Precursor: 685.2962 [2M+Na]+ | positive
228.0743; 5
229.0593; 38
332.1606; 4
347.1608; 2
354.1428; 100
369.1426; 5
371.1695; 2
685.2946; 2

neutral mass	331.1532
formula	C17H21N3O4
fragments	354.1428 C17H21N3NaO4+, 228.0743 C10H11N3NaO2+
rdbe	9
smiles	C1CCCCC1(NC(=O)Cn1c(=O)n(C)c2ccccc21)C(=O)O
instrument	Bruker timsTOF Pro 2
collision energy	stepped 20/40/60 eV
ccs	250.5
